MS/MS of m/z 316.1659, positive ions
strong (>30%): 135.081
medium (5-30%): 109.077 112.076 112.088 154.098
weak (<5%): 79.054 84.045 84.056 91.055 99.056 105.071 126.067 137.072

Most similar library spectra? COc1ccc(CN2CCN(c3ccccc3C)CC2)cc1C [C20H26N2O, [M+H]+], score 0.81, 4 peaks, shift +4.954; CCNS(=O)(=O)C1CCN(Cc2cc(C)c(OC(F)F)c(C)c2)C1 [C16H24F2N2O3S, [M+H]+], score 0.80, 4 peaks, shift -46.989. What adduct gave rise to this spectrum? [M+H]+. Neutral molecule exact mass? 315.1583. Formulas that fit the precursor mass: C17H21N3O3 (+1.1 ppm), C10H21N9OS (-1.1 ppm), C9H25N5O5S (+3.1 ppm); 34 CHNOPSFCl formulas within 10 ppm. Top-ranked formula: C17H21N3O3. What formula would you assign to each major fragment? 154.098 C7H12N3O+, 135.081 C9H11O+, 112.088 C5H10N3+. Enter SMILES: CCN1CC(c2noc(Cc3ccc(OC)cc3C)n2)CC1=O. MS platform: Bruker timsTOF Pro 2. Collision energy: 40 eV. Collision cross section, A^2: 179.6.
